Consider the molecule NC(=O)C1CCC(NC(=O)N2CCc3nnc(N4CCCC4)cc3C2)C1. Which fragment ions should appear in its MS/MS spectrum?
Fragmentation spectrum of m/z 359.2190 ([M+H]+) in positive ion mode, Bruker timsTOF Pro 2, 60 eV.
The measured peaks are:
mz	Relative intensity	assignment
203.130	100	C11H15N4+
205.145	26	C11H17N4+
202.122	24
134.072	22	C7H8N3+
177.126	15
231.124	14	C12H15N4O+
107.061	12	C6H7N2+
176.119	12	C10H14N3+
161.082	8	C8H9N4+
106.065	7
201.113	6	C11H13N4+
91.054	6
133.063	6
188.118	5	C11H14N3+
70.065	4	C4H8N+
146.096	4
CCS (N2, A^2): 192.8
